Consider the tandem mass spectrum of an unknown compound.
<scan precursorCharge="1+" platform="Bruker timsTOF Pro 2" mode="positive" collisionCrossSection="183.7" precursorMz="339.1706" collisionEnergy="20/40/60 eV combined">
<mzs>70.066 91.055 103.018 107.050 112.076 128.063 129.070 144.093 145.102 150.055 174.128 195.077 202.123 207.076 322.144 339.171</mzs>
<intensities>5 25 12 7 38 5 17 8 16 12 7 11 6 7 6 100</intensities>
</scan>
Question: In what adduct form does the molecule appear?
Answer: [M+H]+
Question: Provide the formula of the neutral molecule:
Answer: C20H22N2O3
Question: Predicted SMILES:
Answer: C(Oc1ccc(C(N)=O)cc1)C(=O)N1CCCC1Cc1ccccc1
